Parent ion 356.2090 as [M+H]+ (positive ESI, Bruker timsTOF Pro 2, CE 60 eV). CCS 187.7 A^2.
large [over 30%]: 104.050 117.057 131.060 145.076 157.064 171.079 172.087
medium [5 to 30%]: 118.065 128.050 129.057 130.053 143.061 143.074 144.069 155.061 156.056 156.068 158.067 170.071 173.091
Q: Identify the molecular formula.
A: C19H25N5O2
Q: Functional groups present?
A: amide, tertiary amine, pyridine, piperazine, pyrazole
Q: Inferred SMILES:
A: C1CCOC1C(=O)N1CCN(Cc2cn(C)nc2-c2ccncc2)CC1
